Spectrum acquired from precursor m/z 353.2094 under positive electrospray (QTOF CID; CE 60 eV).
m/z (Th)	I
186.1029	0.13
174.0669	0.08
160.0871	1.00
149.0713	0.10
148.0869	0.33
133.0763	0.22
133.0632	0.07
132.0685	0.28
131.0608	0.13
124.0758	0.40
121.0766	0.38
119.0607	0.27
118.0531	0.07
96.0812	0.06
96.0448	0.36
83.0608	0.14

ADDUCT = [M+H]+
FORMULA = C19H24N6O
PRECURSOR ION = C19H25N6O+
FRAGMENTS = 160.0871 C9H10N3+; 124.0758 C7H10NO+; 121.0766 C7H9N2+
SMILES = CCN1C(=O)CC(CNc2nc3ccccc3n2C)C1c1nccn1C
